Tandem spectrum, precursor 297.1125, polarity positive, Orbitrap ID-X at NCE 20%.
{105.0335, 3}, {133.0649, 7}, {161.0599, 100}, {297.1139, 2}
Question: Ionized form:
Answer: [M+H]+
Question: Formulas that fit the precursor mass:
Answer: C10H18ClFN4O3 (+0.3 ppm), C18H16O4 (+1.2 ppm), C9H10F2N10 (-1.9 ppm), C19H12N4 (-3.3 ppm), C6H16F4N6OS (+3.3 ppm); 19 CHNOPSFCl formulas within 5 ppm
Question: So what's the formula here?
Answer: C18H16O4
Question: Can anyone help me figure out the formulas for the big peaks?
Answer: 161.0599 C10H9O2+; 133.0649 C9H9O+
Question: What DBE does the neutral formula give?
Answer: 11
Question: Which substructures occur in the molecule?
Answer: ketone; benzene ring
Question: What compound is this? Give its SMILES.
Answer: O=C(CCC(=O)c1ccc2c(c1)OCCO2)c1ccccc1
Question: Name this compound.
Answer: Dalosirvat
